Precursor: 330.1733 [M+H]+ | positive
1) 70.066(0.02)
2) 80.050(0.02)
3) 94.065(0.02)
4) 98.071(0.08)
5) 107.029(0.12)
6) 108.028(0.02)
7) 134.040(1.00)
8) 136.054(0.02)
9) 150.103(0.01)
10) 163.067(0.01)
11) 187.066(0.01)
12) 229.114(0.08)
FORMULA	C17H20FN5O
FRAGMENTS	229.114 C14H14FN2+; 134.040 C8H5FN+; 107.029 C7H4F+; 98.071 C4H8N3+
RDBE	10
SMILES	Cn1cnnc1CC1(O)CCCN(Cc2cc(F)ccc2C#N)C1
INSTRUMENT	Bruker timsTOF Pro 2
COLLISION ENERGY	60 eV
CCS	171.5
